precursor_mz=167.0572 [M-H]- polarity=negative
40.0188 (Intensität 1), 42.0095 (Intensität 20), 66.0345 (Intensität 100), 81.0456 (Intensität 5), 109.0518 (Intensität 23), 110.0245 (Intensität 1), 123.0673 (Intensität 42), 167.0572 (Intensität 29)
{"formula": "C6H8N4O2", "precursor_ion": "C6H7N4O2-", "fragments": "123.0673 C5H7N4-; 109.0518 C4H5N4-", "neutral_losses": "CO2 (carbon dioxide) to 123.0673", "smiles": "O=C(O)Cn1nnnc1C1CC1", "instrument": "Orbitrap ID-X, MSn scans merged into one pseudo-MS2", "collision_energy": "merged NCE 15/20/40/60"}
